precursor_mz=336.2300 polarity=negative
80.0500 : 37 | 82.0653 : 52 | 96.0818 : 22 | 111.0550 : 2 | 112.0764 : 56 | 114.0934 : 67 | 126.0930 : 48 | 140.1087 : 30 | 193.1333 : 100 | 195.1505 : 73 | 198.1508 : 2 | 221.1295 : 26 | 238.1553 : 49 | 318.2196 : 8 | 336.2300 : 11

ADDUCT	[M-H]-
FORMULA	C18H31N3O3
FRAGMENTS	238.1553 C12H20N3O2-; 195.1505 C11H19N2O-; 193.1333 C11H17N2O-; 126.0930 C7H12NO-; 114.0934 C6H12NO-; 112.0764 C6H10NO-; 82.0653 C5H8N-; 80.0500 C5H6N-
GROUPS	amide, alcohol, urea, pyrrolidine
SMILES	N1(C(=O)NC2CCN(C(=O)C3CCCCC3)C2)CCCC1CCO
NAME	N-(1-cyclohexanecarbonylpyrrolidin-3-yl)-2-(2-hydroxyethyl)pyrrolidine-1-carboxamide
INSTRUMENT	Bruker timsTOF Pro 2
COLLISION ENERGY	40 eV
CCS	190.8
